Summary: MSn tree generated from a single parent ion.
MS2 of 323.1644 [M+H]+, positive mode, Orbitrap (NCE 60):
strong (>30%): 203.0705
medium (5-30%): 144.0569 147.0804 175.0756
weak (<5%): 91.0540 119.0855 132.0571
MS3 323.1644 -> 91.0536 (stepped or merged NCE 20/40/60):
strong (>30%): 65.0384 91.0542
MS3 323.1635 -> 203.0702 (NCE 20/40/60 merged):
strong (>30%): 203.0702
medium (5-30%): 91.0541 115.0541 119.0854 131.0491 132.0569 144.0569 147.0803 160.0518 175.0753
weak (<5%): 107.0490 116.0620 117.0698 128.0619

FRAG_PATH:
C21H23O3+ -(C14H16O3)-> C7H7+
C21H23O3+ -(C9H12)-> C12H11O3+
{"formula": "C21H22O3", "smiles": "c1(C)c(Cc2ccccc2)c(=O)oc2c(C)c(OC(C)C)ccc12"}
